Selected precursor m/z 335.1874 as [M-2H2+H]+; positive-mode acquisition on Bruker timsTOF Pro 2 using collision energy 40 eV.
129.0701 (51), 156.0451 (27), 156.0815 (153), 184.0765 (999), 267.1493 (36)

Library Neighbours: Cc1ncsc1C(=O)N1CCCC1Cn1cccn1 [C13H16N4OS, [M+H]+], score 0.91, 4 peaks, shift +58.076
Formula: C20H26N4O
Groups: amide, tertiary amine, benzene ring, piperazine, imidazole
Smiles: Cc1cccc(C2(C(=O)N3CCN(C)C(c4nccn4C)C3)CC2)c1
